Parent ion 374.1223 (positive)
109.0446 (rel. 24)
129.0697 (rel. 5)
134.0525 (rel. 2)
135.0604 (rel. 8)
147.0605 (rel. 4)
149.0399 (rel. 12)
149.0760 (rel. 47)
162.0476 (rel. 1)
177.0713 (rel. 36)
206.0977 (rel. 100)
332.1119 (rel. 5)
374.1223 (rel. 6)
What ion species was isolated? [M+H]+. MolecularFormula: C20H20FNO3S. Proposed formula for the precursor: C20H21FNO3S+. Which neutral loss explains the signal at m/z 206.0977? C8H8O2S. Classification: Organoheterocyclic compounds / Thienopyridines. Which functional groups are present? ester, ketone, tertiary amine, benzene ring, thiophene, aryl fluoride. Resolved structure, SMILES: CC(=O)Oc1cc2c(s1)CCN(C(C(=O)C1CC1)c1ccccc1F)C2. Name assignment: Prasugrel. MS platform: Orbitrap ID-X. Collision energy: merged NCE 20/30/60.
